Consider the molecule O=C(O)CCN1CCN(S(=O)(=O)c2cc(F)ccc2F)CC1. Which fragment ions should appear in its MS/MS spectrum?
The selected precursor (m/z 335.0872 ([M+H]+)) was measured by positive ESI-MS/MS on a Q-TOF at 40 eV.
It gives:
{275.067, 100} [C11H13F2N2O2S+] {116.071, 34} [C5H10NO2+] {97.077, 21} [C5H9N2+] {99.092, 18} [C5H11N2+] {115.063, 8} [C5H9NO2+] {74.061, 2} [C3H8NO+]
Ion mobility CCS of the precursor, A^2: 172.0
